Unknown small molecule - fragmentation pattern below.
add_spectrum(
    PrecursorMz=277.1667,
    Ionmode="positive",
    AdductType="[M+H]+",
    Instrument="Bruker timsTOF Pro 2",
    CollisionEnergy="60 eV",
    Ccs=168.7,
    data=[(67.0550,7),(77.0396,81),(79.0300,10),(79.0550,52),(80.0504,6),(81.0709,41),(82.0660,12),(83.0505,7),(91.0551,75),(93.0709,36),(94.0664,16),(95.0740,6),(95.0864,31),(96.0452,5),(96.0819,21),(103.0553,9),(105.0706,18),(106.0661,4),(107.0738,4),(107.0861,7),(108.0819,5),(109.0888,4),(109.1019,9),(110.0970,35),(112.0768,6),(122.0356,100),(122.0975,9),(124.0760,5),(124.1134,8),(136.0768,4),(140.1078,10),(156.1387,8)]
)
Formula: C14H20N4O2
Smiles: O=C(Nc1cccnn1)N1CCC2(CCOCC2)CC1
